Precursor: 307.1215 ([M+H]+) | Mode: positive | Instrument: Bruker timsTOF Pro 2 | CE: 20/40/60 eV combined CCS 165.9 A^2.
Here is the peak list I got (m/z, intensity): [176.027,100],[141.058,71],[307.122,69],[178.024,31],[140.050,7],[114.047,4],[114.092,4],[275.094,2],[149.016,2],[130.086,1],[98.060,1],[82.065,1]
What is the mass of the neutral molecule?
306.1135
Molecular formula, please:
C16H19ClN2O2
Which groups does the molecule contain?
alcohol, methoxy, tertiary amine, benzene ring, pyridine, pyrrolidine, aryl chloride
Molecular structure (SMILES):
COC1CC(CO)N(Cc2cc(Cl)cc3cccnc23)C1
What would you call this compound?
[(2S,4S)-1-[(6-chloroquinolin-8-yl)methyl]-4-methoxypyrrolidin-2-yl]methanol
